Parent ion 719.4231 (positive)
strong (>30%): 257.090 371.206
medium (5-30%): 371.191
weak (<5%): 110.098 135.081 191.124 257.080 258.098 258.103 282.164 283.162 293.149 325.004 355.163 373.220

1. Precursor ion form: [2M+Na]+
2. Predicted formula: C18H28N4O3
3. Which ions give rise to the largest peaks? 371.206 C18H28N4NaO3+, 257.090 C12H14N2NaO3+
4. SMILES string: COc1ccccc1CCNC(=O)CNC(=O)NC1CCC(N)CC1
5. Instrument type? Bruker timsTOF Pro 2
6. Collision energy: 60 eV
7. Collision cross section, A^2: 272.7
